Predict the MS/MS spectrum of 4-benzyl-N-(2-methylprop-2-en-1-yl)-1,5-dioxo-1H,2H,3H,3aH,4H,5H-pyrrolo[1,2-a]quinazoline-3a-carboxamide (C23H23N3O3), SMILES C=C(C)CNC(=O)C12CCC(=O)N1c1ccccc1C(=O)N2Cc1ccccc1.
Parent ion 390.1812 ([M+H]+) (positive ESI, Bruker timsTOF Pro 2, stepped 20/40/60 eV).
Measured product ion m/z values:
- dominant [> 30 %]: 291.113, 186.056, 91.055
- intermediate [5–30 %]: 390.182, 283.108, 201.067, 158.062, 145.102, 130.066
- minor [≤ 5 %]: 212.035, 190.123, 173.072
